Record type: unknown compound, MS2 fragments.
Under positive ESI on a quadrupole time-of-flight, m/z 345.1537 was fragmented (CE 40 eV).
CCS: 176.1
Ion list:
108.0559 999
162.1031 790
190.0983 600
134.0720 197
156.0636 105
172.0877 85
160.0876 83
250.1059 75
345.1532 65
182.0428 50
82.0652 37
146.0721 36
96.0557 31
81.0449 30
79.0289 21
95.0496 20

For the [M+H]+ case the neutral comes to 345.1537 - 1.0073 = 344.1464 Da.
Of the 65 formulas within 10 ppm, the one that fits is C15H19F3N4O2 (+1.2 ppm, RDBE 7).
MS2 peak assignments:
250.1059 C11H15F3NO2+, loss of C4H5N3
182.0428 C6H7F3NO2+, loss of C9H13N3
162.1031 C9H12N3+, loss of C6H8F3NO2
156.0636 C5H9F3NO+, loss of C10H11N3O
108.0559 C5H6N3+, loss of C10H14F3NO2
96.0557 C4H6N3+, loss of C11H14F3NO2
82.0652 C5H8N+, loss of C10H12F3N3O2
Fragment-to-structure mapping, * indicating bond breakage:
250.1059 *CCC(CC*)C(=O)N1CCC(O)(C(F)(F)F)C1
182.0428 *C(=O)N1CCC(O)(C(F)(F)F)C1
162.1031 *C1CCN(c2cnccn2)CC1
156.0636 *N1CCC(O)(C(F)(F)F)C1
Taken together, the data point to O=C(C1CCN(c2cnccn2)CC1)N1CCC(O)(C(F)(F)F)C1 (C15H19F3N4O2).
